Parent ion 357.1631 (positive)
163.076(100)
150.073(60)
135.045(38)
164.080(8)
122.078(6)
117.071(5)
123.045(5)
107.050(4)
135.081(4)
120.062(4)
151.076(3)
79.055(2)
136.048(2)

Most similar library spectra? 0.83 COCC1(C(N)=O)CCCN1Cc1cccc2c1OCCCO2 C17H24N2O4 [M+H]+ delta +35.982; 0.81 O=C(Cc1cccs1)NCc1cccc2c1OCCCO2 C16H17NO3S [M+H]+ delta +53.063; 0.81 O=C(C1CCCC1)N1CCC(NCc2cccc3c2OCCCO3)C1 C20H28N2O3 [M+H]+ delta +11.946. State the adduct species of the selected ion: [M+H]+. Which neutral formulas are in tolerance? C17H22F2N2O4 (+3.0 ppm), C10H25N6O6P (-4.2 ppm), C17H23ClF2N4 (-5.9 ppm), C20H21FN2O3 (+6.2 ppm); 69 CHNOPSFCl formulas within 10 ppm. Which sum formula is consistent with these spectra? C17H22F2N2O4. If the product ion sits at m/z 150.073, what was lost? C11H13NO3. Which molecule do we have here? 4-(2,2-difluoroethyl)-N-[(3,4-dihydro-2H-1,5-benzodioxepin-7-yl)methyl]morpholine-3-carboxamide. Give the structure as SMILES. O=C(NCc1ccc2c(c1)OCCCO2)C1COCCN1CC(F)F. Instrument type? Bruker timsTOF Pro 2. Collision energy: 40 eV. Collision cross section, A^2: 182.9.
